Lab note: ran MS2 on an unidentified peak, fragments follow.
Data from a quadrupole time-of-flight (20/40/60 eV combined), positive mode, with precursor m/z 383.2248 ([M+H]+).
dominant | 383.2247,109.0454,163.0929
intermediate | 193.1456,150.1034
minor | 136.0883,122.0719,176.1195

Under [M+H]+, neutral M equals 383.2248 - 1.0073 = 382.2175 Da.
Taking C22H27FN4O from the 50 candidates at 10 ppm (+1.7 ppm error, RDBE 11).
Fragment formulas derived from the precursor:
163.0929 C11H12F+, loss of C11H16N4O
109.0454 C7H6F+, loss of C15H22N4O; fluorobenzyl
The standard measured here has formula C22H27FN4O and structure Cc1ccc(N2CCCN(C(=O)C3(c4ccc(F)cc4)CCCC3)CC2)nn1.
